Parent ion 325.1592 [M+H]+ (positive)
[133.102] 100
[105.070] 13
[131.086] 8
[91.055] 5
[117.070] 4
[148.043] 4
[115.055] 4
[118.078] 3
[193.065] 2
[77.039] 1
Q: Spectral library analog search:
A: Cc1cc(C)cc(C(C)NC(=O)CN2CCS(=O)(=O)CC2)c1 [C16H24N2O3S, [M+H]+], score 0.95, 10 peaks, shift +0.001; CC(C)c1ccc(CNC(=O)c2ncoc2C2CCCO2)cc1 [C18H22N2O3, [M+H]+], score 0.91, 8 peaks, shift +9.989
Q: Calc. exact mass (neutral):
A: 324.1508
Q: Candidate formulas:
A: C16H21F5O (+2.1 ppm), C16H24N2O3S (+3.6 ppm), C18H22F2O3 (-5.5 ppm), C10H25N6O2PS (+6.8 ppm), C11H22F2N6OS (-7.6 ppm); 39 CHNOPSFCl formulas within 10 ppm
Q: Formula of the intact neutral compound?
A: C16H24N2O3S
Q: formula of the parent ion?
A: C16H25N2O3S+
Q: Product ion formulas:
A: 148.043 C5H10NO2S+; 133.102 C10H13+; 131.086 C10H11+; 118.078 C9H10+; 117.070 C9H9+; 115.055 C9H7+; 105.070 C8H9+; 91.055 C7H7+
Q: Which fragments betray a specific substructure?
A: 91.055 = benzyl/tropylium
Q: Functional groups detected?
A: amide; sulfone; tertiary amine; benzene ring
Q: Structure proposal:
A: C(C(=O)NC(C)c1ccc(C)c(C)c1)N1CCS(=O)(=O)CC1
Q: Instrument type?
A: Bruker timsTOF Pro 2
Q: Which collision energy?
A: stepped 20/40/60 eV
